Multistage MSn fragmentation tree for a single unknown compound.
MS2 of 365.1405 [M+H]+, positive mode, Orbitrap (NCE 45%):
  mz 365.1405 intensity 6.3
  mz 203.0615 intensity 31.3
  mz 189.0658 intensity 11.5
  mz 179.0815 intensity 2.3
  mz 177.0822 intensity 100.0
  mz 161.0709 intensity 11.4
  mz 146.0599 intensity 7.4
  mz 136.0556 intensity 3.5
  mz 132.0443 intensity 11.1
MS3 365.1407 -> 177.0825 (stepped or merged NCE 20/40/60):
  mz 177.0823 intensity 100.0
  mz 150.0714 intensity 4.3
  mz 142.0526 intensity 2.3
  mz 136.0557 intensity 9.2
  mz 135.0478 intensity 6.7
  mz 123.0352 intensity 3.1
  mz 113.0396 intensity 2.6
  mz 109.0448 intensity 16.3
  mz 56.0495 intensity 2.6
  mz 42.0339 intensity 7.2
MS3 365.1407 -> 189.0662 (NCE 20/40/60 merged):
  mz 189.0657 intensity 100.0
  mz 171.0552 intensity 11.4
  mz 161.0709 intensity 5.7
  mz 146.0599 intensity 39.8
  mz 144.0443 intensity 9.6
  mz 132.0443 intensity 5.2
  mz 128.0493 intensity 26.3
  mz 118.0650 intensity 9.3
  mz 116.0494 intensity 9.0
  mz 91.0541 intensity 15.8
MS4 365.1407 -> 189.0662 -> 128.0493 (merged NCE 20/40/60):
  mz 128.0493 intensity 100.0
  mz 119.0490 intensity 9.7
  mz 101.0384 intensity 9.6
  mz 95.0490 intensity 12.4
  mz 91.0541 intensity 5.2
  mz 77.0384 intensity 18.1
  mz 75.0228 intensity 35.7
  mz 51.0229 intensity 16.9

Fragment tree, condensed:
C20H18FN4O2+ -(C10H8N2O2)-> C10H10FN2+
C20H18FN4O2+ -(C10H9FN2)-> C10H9N2O2+ -(CH3NO2)-> C9H6N+
formula	C20H17FN4O2
smiles	c1cc(F)ccc1-c1cc(C(=O)Nc2ccc3c(c2)C(=O)NCC3)n(C)n1
